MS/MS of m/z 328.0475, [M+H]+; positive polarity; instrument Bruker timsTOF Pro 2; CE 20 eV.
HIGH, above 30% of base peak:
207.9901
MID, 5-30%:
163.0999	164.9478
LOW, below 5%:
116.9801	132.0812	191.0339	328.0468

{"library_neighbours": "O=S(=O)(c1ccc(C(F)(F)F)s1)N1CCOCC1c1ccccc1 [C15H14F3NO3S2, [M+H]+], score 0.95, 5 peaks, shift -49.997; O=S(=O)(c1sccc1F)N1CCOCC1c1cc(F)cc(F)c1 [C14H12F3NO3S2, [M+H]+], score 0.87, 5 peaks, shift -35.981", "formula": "C14H14FNO3S2", "fragments": "207.9901 C6H7FNO2S2+, 164.9478 C4H2FO2S2+", "smiles": "O=S(=O)(c1sccc1F)N1CCOCC1c1ccccc1"}
